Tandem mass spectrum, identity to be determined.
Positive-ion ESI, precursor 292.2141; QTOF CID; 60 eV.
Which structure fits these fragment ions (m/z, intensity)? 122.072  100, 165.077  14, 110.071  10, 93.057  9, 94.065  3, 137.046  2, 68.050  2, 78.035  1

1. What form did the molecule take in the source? [M+H]+
2. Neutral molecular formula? C15H25N5O
3. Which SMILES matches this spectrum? CC1CC1CN(C(=O)NCc1nnc2n1CCC2)C(C)C
